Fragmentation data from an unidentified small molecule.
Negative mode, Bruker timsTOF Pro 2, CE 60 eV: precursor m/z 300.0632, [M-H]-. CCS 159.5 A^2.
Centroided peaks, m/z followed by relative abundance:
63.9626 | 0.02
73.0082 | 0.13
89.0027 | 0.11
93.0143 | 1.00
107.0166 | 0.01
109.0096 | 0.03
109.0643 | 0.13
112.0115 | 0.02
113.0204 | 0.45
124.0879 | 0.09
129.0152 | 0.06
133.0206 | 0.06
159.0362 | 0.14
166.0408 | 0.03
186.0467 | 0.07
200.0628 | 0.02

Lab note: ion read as [M-H]-, so M = 300.0632 + 1.0073 = 301.0705 Da.
Formula: C12H13F2N3O2S, +2.7 ppm, RDBE 7 (one of 45 candidates at 10 ppm).
Assign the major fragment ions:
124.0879 C6H10N3-, loss of C6H2F2O2S
113.0204 C6H3F2-, loss of C6H9N3O2S
93.0143 C6H2F-, loss of C6H10FN3O2S
73.0082 C6H-, loss of C6H11F2N3O2S
Which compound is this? 2,5-difluoro-N-(1,3,4-trimethyl-1H-pyrazol-5-yl)benzene-1-sulfonamide, C12H13F2N3O2S, SMILES Cc1nn(C)c(NS(=O)(=O)c2cc(F)ccc2F)c1C.
